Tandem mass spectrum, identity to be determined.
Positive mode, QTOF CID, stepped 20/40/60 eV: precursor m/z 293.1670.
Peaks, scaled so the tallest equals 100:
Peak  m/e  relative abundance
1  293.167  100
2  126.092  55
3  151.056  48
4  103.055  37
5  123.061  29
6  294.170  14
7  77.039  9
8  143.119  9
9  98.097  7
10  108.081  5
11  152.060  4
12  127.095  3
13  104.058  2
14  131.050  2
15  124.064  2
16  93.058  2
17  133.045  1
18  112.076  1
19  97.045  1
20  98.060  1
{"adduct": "[M+H]+", "formula": "C16H21FN2O2", "groups": "amide; tertiary amine; benzene ring; piperidine; aryl fluoride", "smiles": "CN1CCC(C(=O)NC2CCOc3c(F)cccc32)CC1"}
